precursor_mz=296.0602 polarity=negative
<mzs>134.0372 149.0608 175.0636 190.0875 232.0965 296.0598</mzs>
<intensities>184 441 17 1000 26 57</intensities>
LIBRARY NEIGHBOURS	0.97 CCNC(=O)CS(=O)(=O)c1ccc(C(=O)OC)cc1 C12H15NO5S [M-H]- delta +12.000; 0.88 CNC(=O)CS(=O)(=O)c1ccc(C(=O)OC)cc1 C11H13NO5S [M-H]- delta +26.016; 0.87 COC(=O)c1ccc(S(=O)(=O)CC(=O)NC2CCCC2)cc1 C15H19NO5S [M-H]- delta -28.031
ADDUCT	[M-H]-
NEUTRAL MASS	297.0671
FORMULA	C13H15NO5S
FRAGMENTS	134.0372 C8H6O2-
NAME	methyl 4-[(cyclopropylcarbamoyl)methanesulfonyl]benzoate
SMILES	COC(=O)c1ccc(S(=O)(=O)CC(=O)NC2CC2)cc1
INSTRUMENT	Bruker timsTOF Pro 2
COLLISION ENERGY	20 eV
CCS	174.2
